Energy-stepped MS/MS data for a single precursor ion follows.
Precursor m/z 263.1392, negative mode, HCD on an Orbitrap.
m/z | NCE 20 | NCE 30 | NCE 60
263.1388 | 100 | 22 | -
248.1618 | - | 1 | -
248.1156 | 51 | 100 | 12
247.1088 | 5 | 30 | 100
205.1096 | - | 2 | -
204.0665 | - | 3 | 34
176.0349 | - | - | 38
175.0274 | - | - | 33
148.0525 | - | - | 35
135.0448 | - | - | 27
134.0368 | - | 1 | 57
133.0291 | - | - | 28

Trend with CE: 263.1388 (C14H19N2O3-) dominant early, 247.1088 (C13H15N2O3-) dominant late.
ADDUCT: [M-H]-
FORMULA: C14H20N2O3
CLASS: Cinnamic acids and derivatives
NP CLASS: Alkaloids > Ornithine alkaloids
SMILES: COc1cc(C=CC(=O)NCCCCN)ccc1O
NAME: Feruloylputrescine
REPORTED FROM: Solanum tuberosum, Nicotiana tabacum
